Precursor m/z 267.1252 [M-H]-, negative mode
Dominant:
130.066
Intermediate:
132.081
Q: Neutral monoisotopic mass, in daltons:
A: 268.1324
Q: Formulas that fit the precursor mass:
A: C15H16N4O (+0.2 ppm), C11H21FO6 (+1.0 ppm), C15H24S2 (+2.0 ppm), C12H25FOS2 (-2.3 ppm), C12H17FN4O2 (-4.0 ppm); 7 CHNOPSFCl formulas within 5 ppm
Q: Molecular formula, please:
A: C15H16N4O
Q: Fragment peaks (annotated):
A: 132.081 C9H10N-, 130.066 C9H8N-
Q: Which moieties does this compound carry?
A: urea, benzene ring, pyrimidine
Q: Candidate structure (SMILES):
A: n1cc(NC(=O)N2CCc3cc(C)ccc32)cnc1C
Q: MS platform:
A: Orbitrap ID-X
Q: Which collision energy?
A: 60% (normalized)
